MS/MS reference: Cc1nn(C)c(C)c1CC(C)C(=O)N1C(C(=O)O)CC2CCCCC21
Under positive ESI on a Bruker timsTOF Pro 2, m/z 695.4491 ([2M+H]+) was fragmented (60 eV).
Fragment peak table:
strong (>30%): 123.093 [C7H11N2+] 179.118 [C10H15N2O+] 348.229 [C19H30N3O3+]
medium (5-30%): 124.112 [C8H14N+] 170.117 197.120
weak (<5%): 124.089 151.125 [C9H15N2+]
CCS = 265.4
